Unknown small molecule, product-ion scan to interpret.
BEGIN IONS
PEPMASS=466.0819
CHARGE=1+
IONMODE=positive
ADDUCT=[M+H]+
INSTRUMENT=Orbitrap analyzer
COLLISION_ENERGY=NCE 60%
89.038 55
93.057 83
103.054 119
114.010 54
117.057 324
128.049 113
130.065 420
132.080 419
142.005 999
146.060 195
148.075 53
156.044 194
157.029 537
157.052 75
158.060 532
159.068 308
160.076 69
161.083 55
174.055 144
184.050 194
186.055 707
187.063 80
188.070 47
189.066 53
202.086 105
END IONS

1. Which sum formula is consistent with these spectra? C20H20ClN3O6S
2. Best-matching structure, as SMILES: COc1ccc(Cl)cc1NS(=O)(=O)c1cc(-c2c(C)noc2NC(C)=O)ccc1OC
3. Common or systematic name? N-(4-{3-[(5-CHLORO-2-METHOXYPHENYL)SULFAMOYL]-4-METHOXYPHENYL}-3-METHYL-1,2-OXAZOL-5-YL)ACETAMIDE
